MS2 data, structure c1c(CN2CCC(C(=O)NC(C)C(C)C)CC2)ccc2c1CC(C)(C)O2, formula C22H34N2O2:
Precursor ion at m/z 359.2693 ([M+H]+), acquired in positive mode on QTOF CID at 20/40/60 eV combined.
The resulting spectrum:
mass: 161.097,359.271,119.050,91.056,143.087
Intensity: 100,21,11,7,3
label: C11H13O+,C22H35N2O2+,C8H7O+,C7H7+,C11H11+
